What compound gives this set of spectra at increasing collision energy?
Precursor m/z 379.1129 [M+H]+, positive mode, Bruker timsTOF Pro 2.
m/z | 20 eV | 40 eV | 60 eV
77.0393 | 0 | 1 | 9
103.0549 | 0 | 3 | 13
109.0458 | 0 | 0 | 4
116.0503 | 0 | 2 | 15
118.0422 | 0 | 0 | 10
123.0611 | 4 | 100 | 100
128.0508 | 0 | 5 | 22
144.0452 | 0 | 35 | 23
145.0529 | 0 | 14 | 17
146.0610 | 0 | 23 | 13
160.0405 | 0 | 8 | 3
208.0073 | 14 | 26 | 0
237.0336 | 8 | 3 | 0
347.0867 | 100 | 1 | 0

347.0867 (C17H16FN2O3S+) is most intense at low collision energy but is overtaken by 123.0611 (C8H8F+) at high collision energy.
formula	C18H19FN2O4S
name	N-{[4-fluoro-3-(methoxymethyl)phenyl]methyl}-1-oxo-1,2,3,4-tetrahydroisoquinoline-7-sulfonamide
smiles	COCc1cc(CNS(=O)(=O)c2ccc3c(c2)C(=O)NCC3)ccc1F
